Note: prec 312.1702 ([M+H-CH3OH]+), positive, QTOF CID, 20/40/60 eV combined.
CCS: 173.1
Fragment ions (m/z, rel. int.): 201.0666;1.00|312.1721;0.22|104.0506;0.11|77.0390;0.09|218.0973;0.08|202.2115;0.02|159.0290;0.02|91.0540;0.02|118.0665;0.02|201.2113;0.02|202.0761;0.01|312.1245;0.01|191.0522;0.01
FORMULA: C19H25N3O3
SMILES: CC1(OC)CCCN(C(=O)c2nn(-c3ccccc3)cc2OC)CC1
